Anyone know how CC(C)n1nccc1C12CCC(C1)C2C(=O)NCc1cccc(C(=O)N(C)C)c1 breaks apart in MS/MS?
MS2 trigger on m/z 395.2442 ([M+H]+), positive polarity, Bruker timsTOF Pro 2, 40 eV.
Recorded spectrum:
91.055(4) <C7H7+>
106.066(5) <C7H8N+>
119.050(43) <C8H7O+>
131.061(5) <C8H7N2+>
133.076(100) <C8H9N2+>
134.060(58) <C8H8NO+>
147.092(30) <C9H11N2+>
157.076(5) <C10H9N2+>
162.092(54) <C10H12NO+>
173.108(7) <C11H13N2+>
175.087(48) <C10H11N2O+>
179.118(17) <C10H15N2O+>
217.134(9) <C13H17N2O+>
249.103(5) <C16H13N2O+>
308.140(7) <C18H18N3O2+>
